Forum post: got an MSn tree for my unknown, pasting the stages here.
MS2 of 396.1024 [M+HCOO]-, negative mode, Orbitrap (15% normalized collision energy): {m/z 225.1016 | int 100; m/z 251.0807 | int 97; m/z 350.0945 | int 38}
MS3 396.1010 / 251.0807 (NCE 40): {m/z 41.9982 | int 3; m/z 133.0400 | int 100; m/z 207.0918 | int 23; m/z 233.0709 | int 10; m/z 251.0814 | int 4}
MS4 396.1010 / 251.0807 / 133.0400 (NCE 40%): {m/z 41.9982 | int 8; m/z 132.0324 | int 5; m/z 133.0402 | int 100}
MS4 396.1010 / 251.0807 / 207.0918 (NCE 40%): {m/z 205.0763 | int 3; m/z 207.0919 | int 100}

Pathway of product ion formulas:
C20H18N3O4S-, minus C5H7NO2S gives C15H11N2O2-, minus C8H6O gives C7H5N2O-
C20H18N3O4S-, minus C5H7NO2S gives C15H11N2O2-, minus CO2 gives C14H11N2-
{"formula": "C19H17N3O2S", "smiles": "Cc1ccccc1C(=O)Nc1ccccc1NC(=O)Nc1cccs1"}
